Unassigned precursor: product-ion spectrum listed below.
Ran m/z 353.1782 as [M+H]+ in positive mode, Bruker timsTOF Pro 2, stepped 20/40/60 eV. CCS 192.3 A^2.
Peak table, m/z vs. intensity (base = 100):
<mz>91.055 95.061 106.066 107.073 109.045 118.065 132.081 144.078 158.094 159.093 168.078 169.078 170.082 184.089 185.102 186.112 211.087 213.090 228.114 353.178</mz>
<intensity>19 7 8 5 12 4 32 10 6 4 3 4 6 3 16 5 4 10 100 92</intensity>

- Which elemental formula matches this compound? C20H21FN4O
- Which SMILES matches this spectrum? Cc1ccc(-n2nc(C)c(NC(=O)NCc3ccc(F)cc3)c2C)cc1
- What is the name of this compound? 3-[3,5-dimethyl-1-(4-methylphenyl)-1H-pyrazol-4-yl]-1-[(4-fluorophenyl)methyl]urea
